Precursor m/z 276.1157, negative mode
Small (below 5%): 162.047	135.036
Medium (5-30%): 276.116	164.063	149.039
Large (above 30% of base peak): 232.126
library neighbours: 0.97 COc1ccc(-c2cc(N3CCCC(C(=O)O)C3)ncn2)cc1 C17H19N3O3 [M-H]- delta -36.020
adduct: [M-H]-
formula: C14H16FN3O2
smiles: Cn1c(N2CCCC(C(=O)O)C2)nc2c(F)cccc21
instrument: Bruker timsTOF Pro 2
collision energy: 20/40/60 eV combined
ccs: 166.6
